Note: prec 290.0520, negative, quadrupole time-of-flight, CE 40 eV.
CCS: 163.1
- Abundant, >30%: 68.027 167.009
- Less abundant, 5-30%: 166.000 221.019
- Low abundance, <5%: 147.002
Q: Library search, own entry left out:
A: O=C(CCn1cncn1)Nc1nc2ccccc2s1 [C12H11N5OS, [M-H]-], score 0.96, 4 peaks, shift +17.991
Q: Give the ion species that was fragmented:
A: [M-H]-
Q: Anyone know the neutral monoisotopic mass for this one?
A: 291.0590
Q: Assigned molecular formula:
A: C12H10FN5OS
Q: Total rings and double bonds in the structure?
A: 10
Q: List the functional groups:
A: amide, benzene ring, thiazole, aryl fluoride
Q: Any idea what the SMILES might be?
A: O=C(CCn1cncn1)Nc1nc2ccc(F)cc2s1
Q: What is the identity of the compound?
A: N-(6-fluoro-1,3-benzothiazol-2-yl)-3-(1H-1,2,4-triazol-1-yl)propanamide
